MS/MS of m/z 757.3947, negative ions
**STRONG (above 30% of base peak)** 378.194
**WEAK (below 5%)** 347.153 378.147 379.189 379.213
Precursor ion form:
[2M-H]-
What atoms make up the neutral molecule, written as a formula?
C21H25N5O2
Parent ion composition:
C42H49N10O4-
In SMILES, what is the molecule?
C1CC1n1c(=O)[nH]c2cc(C(=O)N3CCC(c4ccnn4CC)CC3)ccc21
Instrument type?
Bruker timsTOF Pro 2
Collision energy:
40 eV
CCS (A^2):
285.1
